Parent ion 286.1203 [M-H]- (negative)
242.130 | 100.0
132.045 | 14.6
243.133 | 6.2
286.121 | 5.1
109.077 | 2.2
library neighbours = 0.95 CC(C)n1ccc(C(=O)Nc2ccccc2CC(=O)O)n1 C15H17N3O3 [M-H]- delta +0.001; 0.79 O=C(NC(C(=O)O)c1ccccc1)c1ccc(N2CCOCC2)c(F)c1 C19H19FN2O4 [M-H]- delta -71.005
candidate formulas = C15H17N3O3 (+2.0 ppm), C10H23FNO5P (-7.7 ppm), C12H21N3O3S (-9.7 ppm); 28 CHNOPSFCl formulas within 10 ppm
formula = C15H17N3O3
groups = carboxylic acid, amide, benzene ring, pyrazole
smiles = c1cnn(CCC)c1C(=O)Nc1ccc(CC(=O)O)cc1
instrument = Bruker timsTOF Pro 2
collision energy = 20 eV
ccs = 170.9
